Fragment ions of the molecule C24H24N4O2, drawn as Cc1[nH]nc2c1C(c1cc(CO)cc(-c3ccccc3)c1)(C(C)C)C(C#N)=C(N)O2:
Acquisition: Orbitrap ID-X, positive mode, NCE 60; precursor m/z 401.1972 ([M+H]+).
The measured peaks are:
99.055[0.23]
111.055[1.00]
125.071[0.38]
178.078[0.18]
179.086[0.58]
191.086[0.12]
203.086[0.17]
204.094[0.65]
205.102[0.22]
219.117[0.39]
257.120[0.12]
258.128[0.13]
